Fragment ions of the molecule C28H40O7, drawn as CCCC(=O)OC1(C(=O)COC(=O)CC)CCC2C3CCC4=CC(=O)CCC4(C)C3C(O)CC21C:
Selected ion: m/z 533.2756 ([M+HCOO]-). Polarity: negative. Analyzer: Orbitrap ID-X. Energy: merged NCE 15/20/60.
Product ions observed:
peaks <- data.frame(mass_to_charge = c(533.2751, 87.0446, 44.9977),
  abundance = c(2, 14, 100))
